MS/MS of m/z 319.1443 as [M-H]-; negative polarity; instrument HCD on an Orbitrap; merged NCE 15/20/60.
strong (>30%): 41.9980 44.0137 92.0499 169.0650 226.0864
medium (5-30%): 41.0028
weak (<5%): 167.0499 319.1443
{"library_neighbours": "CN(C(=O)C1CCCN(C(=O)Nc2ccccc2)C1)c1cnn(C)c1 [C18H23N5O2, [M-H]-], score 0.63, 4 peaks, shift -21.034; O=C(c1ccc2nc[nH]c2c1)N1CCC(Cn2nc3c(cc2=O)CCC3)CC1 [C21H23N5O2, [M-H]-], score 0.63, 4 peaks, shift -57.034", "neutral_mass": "320.1525", "formula": "C20H20N2O2", "fragments": "226.0864 C14H12NO2-, 169.0650 C12H9O-, 92.0499 C6H6N-, 44.0137 CH2NO-, 41.9980 CNO-", "groups": "alcohol; urea; benzene ring", "smiles": "O=C(NCCC(O)c1cccc2ccccc12)Nc1ccccc1"}
